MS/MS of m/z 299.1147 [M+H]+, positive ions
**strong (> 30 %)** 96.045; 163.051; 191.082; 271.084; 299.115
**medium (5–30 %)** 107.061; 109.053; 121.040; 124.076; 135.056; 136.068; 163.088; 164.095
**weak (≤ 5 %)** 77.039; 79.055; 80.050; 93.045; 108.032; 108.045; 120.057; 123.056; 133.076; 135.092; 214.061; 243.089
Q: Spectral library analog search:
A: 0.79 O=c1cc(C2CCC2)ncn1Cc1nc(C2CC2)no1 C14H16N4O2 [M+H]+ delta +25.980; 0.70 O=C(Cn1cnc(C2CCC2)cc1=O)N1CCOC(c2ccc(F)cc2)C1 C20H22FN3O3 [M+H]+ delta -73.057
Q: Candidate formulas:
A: C9H20Cl2N6O (-0.5 ppm), C13H19N2O4P (-2.8 ppm), C15H14N4O3 (+2.8 ppm), C11H19FO8 (+3.4 ppm); 37 CHNOPSFCl formulas within 10 ppm
Q: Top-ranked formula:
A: C15H14N4O3
Q: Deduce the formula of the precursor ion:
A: C15H15N4O3+
Q: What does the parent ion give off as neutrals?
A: C2H4 (ethylene) to 271.084
Q: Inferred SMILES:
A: O=c1cc(C2CCC2)ncn1Cc1nc(-c2ccco2)no1
Q: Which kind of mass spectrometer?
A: Bruker timsTOF Pro 2
Q: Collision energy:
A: stepped 20/40/60 eV
Q: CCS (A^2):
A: 174.6
